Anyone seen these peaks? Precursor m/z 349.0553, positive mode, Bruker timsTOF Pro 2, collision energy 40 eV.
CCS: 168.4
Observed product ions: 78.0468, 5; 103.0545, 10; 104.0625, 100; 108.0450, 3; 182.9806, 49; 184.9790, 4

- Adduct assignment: [M+H]+
- Neutral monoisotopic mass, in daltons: 348.0473
- Calculated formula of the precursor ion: C16H18BrN2O2+
- What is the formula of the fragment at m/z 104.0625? C8H8+
- Which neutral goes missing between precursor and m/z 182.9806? C8H10N2O2
- What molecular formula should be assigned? C16H17BrN2O2
- Give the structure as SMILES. CN(CCc1ccc(Br)cc1)C(=O)c1cc(C2CC2)no1
